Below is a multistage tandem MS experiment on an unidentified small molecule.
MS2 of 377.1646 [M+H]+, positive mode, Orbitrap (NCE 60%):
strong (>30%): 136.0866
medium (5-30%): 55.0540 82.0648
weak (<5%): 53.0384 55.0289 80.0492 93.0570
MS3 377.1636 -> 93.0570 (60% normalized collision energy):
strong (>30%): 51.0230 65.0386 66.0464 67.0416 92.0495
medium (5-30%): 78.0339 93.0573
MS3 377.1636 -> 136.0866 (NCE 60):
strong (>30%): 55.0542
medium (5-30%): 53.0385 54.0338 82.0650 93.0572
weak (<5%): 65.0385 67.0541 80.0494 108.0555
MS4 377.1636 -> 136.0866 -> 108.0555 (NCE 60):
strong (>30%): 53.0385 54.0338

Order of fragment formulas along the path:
C16H19F2N8O+ -(C9H9F2N5O)-> C7H10N3+ -(C2H4)-> C5H6N3+
{"formula": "C16H18F2N8O", "smiles": "O=C(Nc1cnn(Cc2nnc3n2CCCC3)c1)c1ccnn1CC(F)F"}
